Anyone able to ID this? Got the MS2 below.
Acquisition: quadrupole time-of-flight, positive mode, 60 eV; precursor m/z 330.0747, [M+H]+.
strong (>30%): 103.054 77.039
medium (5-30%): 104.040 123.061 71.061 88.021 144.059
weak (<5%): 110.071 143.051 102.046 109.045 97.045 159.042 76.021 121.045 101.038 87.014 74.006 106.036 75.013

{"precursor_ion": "C13H17FN3O2S2+", "diagnostic_ions": "109.045 = fluorobenzyl; 77.039 = phenyl", "formula": "C13H16FN3O2S2", "rdbe": "7", "smiles": "CC(c1ccccc1F)S(=O)(=O)Cc1nsc(N(C)C)n1"}
